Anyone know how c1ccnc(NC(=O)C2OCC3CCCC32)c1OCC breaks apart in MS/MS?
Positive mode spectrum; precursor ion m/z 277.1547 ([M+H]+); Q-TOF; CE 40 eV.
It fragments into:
# +++ (> 30 %)
93.0706 [C7H9+]	111.0810 [C7H11O+]	111.0559 [C5H7N2O+]	91.0550 [C7H7+]	139.0871 [C7H11N2O+]	77.0394 [C6H5+]
# ++ (5–30 %)
151.0505 [C7H7N2O2+]	67.0550 [C5H7+]
CCS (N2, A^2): 163.6
